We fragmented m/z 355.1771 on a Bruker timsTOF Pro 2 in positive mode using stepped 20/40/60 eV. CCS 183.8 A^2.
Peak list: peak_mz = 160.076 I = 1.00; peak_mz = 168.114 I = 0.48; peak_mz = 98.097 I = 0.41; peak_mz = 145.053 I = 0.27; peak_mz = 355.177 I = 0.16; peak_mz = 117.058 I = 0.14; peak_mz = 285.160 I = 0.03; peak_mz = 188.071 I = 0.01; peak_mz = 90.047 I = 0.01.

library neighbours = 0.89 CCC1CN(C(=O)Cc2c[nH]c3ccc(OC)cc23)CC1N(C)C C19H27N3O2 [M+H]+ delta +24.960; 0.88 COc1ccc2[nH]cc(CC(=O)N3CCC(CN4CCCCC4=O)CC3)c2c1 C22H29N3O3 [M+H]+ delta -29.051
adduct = [M+H]+
candidate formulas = C19H22N4O3 (+1.8 ppm), C14H22F4N4O2 (+5.5 ppm), C18H26O7 (+5.6 ppm), C16H28F2O4S (+6.2 ppm); 53 CHNOPSFCl formulas within 10 ppm
formula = C19H22N4O3
precursor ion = C19H23N4O3+
rdbe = 11
groups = amide; methoxy; benzene ring; indole
smiles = C1CCCCN(C(=O)Cc2c[nH]c3ccc(OC)cc23)C1c1ncon1
name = 2-(5-methoxy-1H-indol-3-yl)-1-[2-(1,2,4-oxadiazol-3-yl)azepan-1-yl]ethan-1-one
